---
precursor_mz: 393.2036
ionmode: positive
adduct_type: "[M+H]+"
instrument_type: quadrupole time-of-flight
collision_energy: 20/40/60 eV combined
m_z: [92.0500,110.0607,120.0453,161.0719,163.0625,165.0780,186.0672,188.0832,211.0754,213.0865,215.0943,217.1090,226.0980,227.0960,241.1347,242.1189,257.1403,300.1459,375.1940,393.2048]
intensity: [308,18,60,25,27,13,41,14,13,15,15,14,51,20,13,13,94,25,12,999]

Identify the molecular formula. C21H24N6O2
Deduced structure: Cc1cccnc1C(=O)NC1(C2CCN(c3ncnc4onc(C)c34)CC2)CC1
